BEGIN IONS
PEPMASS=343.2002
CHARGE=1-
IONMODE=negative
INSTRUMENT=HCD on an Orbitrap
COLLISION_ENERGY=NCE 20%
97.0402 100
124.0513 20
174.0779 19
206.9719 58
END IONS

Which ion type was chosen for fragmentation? [M-H]-
Suggest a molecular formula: C16H24N8O
Q: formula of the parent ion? C16H23N8O-
Translate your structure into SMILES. Cc1nc(C2CCN(C)CC2)c2n1CCN(C(=O)Cn1cnnn1)C2
